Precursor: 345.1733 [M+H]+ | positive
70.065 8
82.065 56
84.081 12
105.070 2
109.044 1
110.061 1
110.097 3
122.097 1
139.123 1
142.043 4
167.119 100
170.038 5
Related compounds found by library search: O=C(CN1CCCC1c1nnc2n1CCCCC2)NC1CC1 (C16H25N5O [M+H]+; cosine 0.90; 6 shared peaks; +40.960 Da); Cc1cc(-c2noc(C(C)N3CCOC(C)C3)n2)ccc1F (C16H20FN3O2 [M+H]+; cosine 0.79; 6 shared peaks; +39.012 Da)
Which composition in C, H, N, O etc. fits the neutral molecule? C18H21FN4O2
Note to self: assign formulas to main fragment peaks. 84.081 C5H10N+, 82.065 C5H8N+, 70.065 C4H8N+
rdbe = 10
Compound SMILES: O=C(CN1CCCC1c1nc(Cc2ccc(F)cc2)no1)NC1CC1
Instrument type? Bruker timsTOF Pro 2
Which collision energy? 40 eV
Collision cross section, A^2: 178.8
